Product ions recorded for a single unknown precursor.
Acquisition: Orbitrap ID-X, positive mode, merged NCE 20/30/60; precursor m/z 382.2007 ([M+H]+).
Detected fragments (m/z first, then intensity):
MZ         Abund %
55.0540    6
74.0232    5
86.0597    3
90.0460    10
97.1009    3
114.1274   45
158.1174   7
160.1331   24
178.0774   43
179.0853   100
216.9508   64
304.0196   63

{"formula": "C23H27NO4", "smiles": "N(C(=O)OCC1c2ccccc2-c2ccccc21)C(CCCCCC)C(=O)O"}
